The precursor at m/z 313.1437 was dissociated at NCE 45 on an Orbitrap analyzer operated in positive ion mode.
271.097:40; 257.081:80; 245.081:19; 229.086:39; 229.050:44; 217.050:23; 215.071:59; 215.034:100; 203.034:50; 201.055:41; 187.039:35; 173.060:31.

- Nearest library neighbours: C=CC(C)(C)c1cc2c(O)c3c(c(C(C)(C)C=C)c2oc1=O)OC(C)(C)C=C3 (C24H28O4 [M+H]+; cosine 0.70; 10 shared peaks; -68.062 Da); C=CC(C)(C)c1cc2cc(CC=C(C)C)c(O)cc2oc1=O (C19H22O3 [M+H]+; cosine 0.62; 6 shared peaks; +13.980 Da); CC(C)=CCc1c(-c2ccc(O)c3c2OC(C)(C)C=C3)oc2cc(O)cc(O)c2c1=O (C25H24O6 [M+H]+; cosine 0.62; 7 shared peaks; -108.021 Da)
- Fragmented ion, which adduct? [M+H]+
- Monoisotopic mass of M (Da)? 312.1362
- Formulas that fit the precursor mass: C19H20O4 (+0.8 ppm), C16H21FO5 (-2.8 ppm), C14H21ClN4O2 (+3.6 ppm); 16 CHNOPSFCl formulas within 5 ppm
- Formula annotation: C19H20O4
- Proposed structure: C=CC(C)(C)c1c2c(c(O)c3ccc(=O)oc13)C=CC(C)(C)O2
- Can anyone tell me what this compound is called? nor-Dentatin
